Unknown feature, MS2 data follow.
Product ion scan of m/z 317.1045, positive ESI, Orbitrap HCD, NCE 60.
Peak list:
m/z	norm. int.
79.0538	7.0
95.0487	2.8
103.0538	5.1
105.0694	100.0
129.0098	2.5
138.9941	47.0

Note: [M+H]+ assumed; M = 317.1045 - 1.0073 = 316.0972 Da.
29 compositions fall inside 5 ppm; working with C17H17ClN2O2 (-2.0 ppm; RDBE 10).
Proposed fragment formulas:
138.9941 C7H4ClO+, loss of C10H14N2O
105.0694 C8H9+, loss of C9H9ClN2O2
103.0538 C8H7+, loss of C9H11ClN2O2
79.0538 C6H7+, loss of C11H11ClN2O2
Interpreted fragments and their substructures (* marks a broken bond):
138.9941 *C(=O)c1cccc(Cl)c1
105.0694 *C(C)c1ccccc1
103.0538 *C(C)c1ccccc1
79.0538 *c1ccccc1
Candidate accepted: CC(NC(=O)CNC(=O)c1cccc(Cl)c1)c1ccccc1, C17H17ClN2O2.
